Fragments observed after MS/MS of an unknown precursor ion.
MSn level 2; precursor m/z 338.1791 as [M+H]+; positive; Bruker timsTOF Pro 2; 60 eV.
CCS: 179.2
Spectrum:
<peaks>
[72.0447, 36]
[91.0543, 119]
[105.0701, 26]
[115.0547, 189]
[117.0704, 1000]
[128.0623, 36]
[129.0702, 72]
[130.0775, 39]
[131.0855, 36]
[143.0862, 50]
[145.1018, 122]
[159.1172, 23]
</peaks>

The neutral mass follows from [M+H]+ as 338.1791 - 1.0073 = 337.1718 Da.
Formula: C18H27NO3S, +2.0 ppm, RDBE 6 (one of 31 candidates at 10 ppm).
My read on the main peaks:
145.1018 C11H13+, loss of C7H15NO3S
129.0702 C10H9+, loss of C8H19NO3S
117.0704 C9H9+, loss of C9H19NO3S
115.0547 C9H7+, loss of C9H21NO3S
91.0543 C7H7+, loss of C11H21NO3S; benzyl/tropylium
Fragment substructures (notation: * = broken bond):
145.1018 *C1(C)CCCc2ccccc21
129.0702 *C1(*)CCCc2ccccc21
117.0704 *CCCc1ccccc1*
115.0547 *CCCc1ccccc1*
The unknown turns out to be N-[(1-methyl-1,2,3,4-tetrahydronaphthalen-1-yl)methyl]-2-(2-methylpropane-2-sulfonyl)acetamide; its formula is C18H27NO3S and its SMILES is CC1(CNC(=O)CS(=O)(=O)C(C)(C)C)CCCc2ccccc21.
